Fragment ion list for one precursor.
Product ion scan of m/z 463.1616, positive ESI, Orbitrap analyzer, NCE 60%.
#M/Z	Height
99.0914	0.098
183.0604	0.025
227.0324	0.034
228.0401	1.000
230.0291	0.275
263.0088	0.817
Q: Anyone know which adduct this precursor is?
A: [M+H]+
Q: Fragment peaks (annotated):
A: 263.0088 C14H9ClFS+; 230.0291 C14H8ClF+; 228.0401 C14H9FS+; 227.0324 C14H8FS+; 99.0914 C5H11N2+
Q: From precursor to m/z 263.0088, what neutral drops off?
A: C10H20N2O2
Q: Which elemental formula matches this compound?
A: C24H28ClFN2O2S
Q: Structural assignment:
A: Fc1ccc2c(c1)Sc1ccc(Cl)cc1CC2N1CCN(CCC2OCCCO2)CC1
